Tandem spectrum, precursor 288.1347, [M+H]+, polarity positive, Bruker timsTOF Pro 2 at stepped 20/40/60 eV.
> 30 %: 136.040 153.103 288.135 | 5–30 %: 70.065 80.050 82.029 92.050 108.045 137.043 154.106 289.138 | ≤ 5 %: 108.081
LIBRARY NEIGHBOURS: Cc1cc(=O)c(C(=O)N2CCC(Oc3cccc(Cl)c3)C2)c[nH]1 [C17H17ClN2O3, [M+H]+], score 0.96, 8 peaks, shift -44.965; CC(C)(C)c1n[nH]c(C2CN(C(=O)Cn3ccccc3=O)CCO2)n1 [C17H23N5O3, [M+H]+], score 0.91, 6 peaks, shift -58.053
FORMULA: C15H17N3O3
PRECURSOR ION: C15H18N3O3+
RDBE: 9
SMILES: n1oc(C2CCCN2C(=O)c2cncc(C)c2O)cc1C
